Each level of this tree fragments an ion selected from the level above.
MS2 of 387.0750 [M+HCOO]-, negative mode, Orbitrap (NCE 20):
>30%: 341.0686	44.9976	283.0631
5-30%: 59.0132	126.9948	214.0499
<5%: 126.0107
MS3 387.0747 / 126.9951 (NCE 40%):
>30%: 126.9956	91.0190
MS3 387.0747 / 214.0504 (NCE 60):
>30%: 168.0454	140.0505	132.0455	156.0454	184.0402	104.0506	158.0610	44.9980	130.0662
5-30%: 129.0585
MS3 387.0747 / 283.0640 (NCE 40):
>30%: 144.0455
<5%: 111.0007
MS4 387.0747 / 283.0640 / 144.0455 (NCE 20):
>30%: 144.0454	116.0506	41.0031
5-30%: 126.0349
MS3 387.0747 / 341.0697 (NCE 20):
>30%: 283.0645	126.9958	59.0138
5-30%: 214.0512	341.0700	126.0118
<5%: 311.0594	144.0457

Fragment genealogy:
C19H16ClN2O5-, minus C13H12N2O4 gives C6H4ClO-
C19H16ClN2O5-, minus C7H8ClNO2 gives C12H8NO3-
C19H16ClN2O5-, minus CH2O2 gives C18H14ClN2O3-
What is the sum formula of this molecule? C18H15ClN2O3
Proposed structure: c1(CNC(=O)COc2ccc(Cl)cc2)cncc(-c2ccco2)c1
